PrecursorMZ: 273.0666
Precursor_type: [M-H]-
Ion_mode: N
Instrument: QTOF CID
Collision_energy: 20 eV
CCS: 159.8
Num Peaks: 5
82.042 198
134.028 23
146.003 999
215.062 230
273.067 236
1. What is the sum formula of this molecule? C9H14N4O4S
2. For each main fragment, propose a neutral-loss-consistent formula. 215.062 C7H11N4O2S-, 146.003 C3H4N3O2S-, 82.042 C3H4N3-
3. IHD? 5
4. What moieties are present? carboxylic acid; sulfonamide
5. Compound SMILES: Cn1ncc(S(=O)(=O)N(CC(=O)O)CC2CC2)n1
